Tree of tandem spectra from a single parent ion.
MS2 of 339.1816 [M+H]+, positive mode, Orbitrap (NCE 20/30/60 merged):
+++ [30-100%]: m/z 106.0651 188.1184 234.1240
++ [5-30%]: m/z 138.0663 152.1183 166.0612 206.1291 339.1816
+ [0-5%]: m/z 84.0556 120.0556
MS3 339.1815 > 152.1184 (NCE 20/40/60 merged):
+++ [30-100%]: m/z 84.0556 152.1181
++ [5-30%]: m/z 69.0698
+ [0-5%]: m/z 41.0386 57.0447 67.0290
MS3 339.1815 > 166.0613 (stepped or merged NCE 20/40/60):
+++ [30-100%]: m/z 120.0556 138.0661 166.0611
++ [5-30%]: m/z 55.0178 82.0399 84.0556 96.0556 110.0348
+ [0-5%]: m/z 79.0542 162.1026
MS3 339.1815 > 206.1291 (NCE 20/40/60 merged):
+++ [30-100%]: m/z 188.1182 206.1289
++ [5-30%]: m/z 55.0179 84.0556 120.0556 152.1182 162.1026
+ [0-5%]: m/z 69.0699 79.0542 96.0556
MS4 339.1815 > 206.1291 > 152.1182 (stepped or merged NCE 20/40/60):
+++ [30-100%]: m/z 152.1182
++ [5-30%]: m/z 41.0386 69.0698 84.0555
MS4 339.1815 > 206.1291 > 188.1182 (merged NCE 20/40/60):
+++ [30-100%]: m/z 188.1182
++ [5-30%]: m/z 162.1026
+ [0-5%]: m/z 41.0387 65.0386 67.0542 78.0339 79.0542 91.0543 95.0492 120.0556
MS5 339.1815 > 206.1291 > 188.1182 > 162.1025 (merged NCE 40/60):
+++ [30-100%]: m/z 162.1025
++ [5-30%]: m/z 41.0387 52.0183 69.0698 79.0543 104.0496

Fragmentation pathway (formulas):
C19H23N4O2+ -(C11H9NO2)-> C8H14N3+
C19H23N4O2+ -(C12H15N)-> C7H8N3O2+
C19H23N4O2+ -(C8H7NO)-> C11H16N3O+ -(C3H2O)-> C8H14N3+
C19H23N4O2+ -(C8H7NO)-> C11H16N3O+ -(H2O)-> C11H14N3+ -(C2H2)-> C9H12N3+
- Predicted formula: C19H22N4O2
- Translate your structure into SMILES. O=C(Nc1cc(C2CCCC2)[nH]n1)C1CC(=O)N(c2ccccc2)C1
